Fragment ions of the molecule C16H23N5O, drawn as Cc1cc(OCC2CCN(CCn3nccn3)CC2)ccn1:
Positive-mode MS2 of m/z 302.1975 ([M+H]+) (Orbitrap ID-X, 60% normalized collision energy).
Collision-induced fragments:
**S, > 30 %** 124.112 [C8H14N+] 193.145 [C10H17N4+]
**M, 5–30 %** 56.049 [C3H6N+] 96.055 [C4H6N3+] 96.080 [C6H10N+] 110.096 [C7H12N+] 164.118 [C9H14N3+]
